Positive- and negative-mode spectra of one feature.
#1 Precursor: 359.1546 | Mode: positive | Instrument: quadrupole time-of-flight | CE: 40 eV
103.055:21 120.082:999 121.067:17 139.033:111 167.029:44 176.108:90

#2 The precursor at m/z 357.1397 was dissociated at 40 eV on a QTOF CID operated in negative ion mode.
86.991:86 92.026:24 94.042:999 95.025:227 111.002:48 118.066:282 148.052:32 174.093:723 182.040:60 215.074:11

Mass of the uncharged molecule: 358.1473 from 359.1546 as [M+H]+, 358.1470 from 357.1397 as [M-H]-.
{"formula": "C18H22N4O2S", "fragments": "from the [M-H]- precursor, 182.040 C7H8N3OS-, 174.093 C11H12NO-, 118.066 C8H8N-, 111.002 C4H3N2S-, 86.991 C3H3OS-", "smiles": "c1cnc(SC(C)C(=O)NC(C)c2ccc(NC(=O)CC)cc2)nc1"}
